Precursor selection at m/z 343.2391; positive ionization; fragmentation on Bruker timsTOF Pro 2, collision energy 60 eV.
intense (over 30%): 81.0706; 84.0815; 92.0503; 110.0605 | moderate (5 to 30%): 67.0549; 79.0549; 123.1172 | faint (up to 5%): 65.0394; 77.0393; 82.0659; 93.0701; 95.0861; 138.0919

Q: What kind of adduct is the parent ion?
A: [M+H]+
Q: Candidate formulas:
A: C21H30N2O2 (+3.2 ppm), C15H32F2N2O4 (-3.5 ppm), C18H34N2O2S (-6.6 ppm), C26H30 (-8.6 ppm); 20 CHNOPSFCl formulas within 10 ppm
Q: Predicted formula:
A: C21H30N2O2
Q: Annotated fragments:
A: 123.1172 C9H15+; 110.0605 C6H8NO+; 95.0861 C7H11+; 92.0503 C6H6N+; 84.0815 C5H10N+; 81.0706 C6H9+; 79.0549 C6H7+; 67.0549 C5H7+
Q: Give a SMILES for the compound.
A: Cc1ccnc(OC2CCN(C(=O)C3CCC4(CCC4)CC3)CC2)c1
